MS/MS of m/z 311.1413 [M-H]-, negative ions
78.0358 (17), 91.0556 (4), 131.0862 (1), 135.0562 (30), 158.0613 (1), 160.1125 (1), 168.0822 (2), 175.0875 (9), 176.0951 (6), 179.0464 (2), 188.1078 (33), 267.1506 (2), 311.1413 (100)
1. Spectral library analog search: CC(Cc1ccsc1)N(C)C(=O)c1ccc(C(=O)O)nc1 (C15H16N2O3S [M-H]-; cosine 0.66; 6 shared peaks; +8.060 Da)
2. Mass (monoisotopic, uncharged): 312.1474
3. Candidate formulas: C18H20N2O3 (+3.8 ppm), C16H22F2N2S (+4.5 ppm), C13H26FO5P (-5.2 ppm), C13H21ClN6O (+6.5 ppm); 36 CHNOPSFCl formulas within 10 ppm
4. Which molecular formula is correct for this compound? C18H20N2O3
5. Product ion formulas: 188.1078 C12H14NO-; 176.0951 C10H12N2O-; 175.0875 C10H11N2O-; 135.0562 C7H7N2O-; 78.0358 C5H4N-
6. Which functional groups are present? carboxylic acid; amide; benzene ring; pyridine
7. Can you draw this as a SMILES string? CCC(Cc1ccccc1)N(C)C(=O)c1ccnc(C(=O)O)c1
8. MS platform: Bruker timsTOF Pro 2
9. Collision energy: 20 eV
10. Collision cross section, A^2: 178.7
